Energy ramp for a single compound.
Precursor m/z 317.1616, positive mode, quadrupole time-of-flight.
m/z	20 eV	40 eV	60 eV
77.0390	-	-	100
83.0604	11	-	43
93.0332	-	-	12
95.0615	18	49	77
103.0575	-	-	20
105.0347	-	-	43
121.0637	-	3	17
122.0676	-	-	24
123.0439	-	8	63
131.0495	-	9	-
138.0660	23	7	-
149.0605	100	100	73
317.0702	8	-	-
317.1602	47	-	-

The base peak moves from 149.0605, C9H9O2+, at the lowest energy to 77.0390, C6H5+, at the highest.
{"adduct": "[M+H]+", "fragments": "149.0605 C9H9O2+, 138.0660 C6H8N3O+, 123.0439 C7H7O2+, 121.0637 C8H9O+, 105.0347 C7H5O+, 95.0615 C5H7N2+, 93.0332 C6H5O+, 83.0604 C4H7N2+", "formula": "C16H20N4O3", "smiles": "CN(Cc1cnn(C)c1)C(=O)NCc1ccc2c(c1)OCCO2"}
